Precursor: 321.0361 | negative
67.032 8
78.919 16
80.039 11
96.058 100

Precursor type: [M-H]-
Molecular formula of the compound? C13H15BrN4O
Peak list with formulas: 96.058 C4H6N3-, 80.039 C4H4N2-, 78.919 Br-
Which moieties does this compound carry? urea, benzene ring, pyrazole, aryl bromide
Give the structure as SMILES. Cc1cccc(CNC(=O)NCc2cc[nH]n2)c1Br
Which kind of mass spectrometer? Bruker timsTOF Pro 2
CE: 60 eV
CCS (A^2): 166.2
